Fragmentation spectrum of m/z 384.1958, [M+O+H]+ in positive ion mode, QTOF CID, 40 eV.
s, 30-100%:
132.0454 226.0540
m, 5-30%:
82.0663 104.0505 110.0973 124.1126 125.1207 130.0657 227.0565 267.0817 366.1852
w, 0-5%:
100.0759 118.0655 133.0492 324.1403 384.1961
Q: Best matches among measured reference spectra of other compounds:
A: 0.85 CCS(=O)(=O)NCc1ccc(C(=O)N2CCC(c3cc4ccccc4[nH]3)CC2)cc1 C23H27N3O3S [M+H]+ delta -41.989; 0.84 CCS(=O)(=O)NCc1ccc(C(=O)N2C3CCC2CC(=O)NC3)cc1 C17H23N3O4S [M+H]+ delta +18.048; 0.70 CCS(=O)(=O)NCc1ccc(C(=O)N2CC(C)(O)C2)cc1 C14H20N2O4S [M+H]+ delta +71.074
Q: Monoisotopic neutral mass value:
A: 367.1930
Q: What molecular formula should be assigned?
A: C18H29N3O3S
Q: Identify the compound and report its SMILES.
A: c1cc(CNS(=O)(=O)CC)ccc1C(=O)NC1CN(C(C)C)CC1C
